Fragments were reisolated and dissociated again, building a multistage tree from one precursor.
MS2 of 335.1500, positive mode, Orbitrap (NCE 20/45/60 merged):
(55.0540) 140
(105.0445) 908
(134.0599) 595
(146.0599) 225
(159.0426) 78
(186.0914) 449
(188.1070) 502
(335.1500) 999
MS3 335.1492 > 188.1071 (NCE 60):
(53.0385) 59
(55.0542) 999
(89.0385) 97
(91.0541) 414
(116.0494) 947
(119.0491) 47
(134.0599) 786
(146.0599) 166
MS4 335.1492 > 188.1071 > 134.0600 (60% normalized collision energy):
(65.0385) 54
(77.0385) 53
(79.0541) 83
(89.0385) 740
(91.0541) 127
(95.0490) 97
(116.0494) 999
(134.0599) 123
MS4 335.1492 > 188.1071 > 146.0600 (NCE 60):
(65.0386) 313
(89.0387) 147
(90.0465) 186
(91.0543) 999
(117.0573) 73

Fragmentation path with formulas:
C19H19N4O2+ -(C7H5N3O)-> C12H14NO+ -(C4H6)-> C8H8NO+
C19H19N4O2+ -(C7H5N3O)-> C12H14NO+ -(C3H6)-> C9H8NO+
1. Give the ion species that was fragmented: [M+H]+
2. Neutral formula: C19H18N4O2
3. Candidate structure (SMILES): CC(C)C(c1nc(-c2cccnc2)no1)N1Cc2ccccc2C1=O
